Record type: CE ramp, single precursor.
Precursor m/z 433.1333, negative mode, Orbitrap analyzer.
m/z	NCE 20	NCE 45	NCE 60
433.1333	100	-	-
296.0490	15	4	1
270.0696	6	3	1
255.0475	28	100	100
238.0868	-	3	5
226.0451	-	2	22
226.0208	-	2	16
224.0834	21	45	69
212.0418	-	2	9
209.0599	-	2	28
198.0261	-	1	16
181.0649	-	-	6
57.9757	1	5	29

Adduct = [M-H]-
Formula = C23H22N4O3S
Smiles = COc1ccccc1CNC(=O)CSc1nc2c(-c3ccccc3)c[nH]c2c(=O)n1C
